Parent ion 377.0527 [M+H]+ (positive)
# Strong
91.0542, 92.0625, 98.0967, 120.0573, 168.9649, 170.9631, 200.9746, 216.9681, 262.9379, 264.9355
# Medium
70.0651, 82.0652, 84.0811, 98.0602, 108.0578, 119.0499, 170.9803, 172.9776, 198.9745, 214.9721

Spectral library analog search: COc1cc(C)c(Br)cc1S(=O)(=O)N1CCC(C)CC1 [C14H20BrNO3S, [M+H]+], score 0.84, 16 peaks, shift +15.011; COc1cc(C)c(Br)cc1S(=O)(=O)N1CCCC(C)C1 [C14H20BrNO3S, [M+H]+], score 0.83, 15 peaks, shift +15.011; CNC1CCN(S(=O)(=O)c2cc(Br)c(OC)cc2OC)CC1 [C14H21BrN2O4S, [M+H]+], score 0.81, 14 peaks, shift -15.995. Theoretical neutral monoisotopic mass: 376.0456. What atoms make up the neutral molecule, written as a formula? C14H21BrN2O3S. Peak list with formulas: 262.9379 C8H8BrO3S+; 168.9649 C7H6Br+; 92.0625 C7H8+. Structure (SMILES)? c1c(Br)c(C)cc(OC)c1S(=O)(=O)N1CCCC1CNC. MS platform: Bruker timsTOF Pro 2. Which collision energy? 40 eV. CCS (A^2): 177.8.
